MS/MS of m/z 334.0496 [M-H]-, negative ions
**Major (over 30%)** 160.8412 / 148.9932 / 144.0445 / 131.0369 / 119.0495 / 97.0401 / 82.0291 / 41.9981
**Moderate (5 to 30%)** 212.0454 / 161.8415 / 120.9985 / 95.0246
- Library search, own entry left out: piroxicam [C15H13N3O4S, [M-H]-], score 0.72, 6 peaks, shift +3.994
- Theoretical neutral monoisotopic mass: 335.0576
- From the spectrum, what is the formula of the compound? C14H13N3O5S
- Major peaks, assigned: 148.9932 C7H3NOS-; 131.0369 C8H5NO-; 97.0401 C4H5N2O-
- Assigned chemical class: Benzothiazines
- Any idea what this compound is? isoxicam
- Elucidated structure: Cc1cc(NC(=O)C2=C(O)c3ccccc3S(=O)(=O)N2C)no1
- Which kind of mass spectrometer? Orbitrap ID-X
- Which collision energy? NCE 60%
